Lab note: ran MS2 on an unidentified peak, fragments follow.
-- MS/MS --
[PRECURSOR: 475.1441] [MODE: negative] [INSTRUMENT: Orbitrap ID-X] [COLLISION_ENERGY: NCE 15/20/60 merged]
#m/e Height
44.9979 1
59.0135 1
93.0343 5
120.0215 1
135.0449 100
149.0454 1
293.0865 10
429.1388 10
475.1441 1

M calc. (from [M+HCOO]-): 475.1441 - 44.9982 = 430.1459 Da
Entry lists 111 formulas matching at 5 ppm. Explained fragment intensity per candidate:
C18H29F3O4S2 -0.1 ppm, 100%
C12H23FN6O10 -0.2 ppm, 100%
C16H18N10O5 -0.6 ppm, 100%
C19H26O11 -3.8 ppm, 100%
Rather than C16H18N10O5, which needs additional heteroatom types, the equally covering C19H26O11 is selected (-3.8 ppm, RDBE 7).
Can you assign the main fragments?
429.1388 C19H25O11-, loss of formic acid from the adduct (CH2O2)
293.0865 C11H17O9-, loss of C9H10O4
135.0449 C8H7O2-, loss of C12H20O11
93.0343 C6H5O-, loss of C14H22O12
Everything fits Bungeiside C, C19H26O11, SMILES CC(=O)c1ccc(OC2OC(COC3OCC(O)C(O)C3O)C(O)C(O)C2O)cc1.
Class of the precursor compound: Carbohydrates and carbohydrate conjugates
Top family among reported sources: Asteraceae
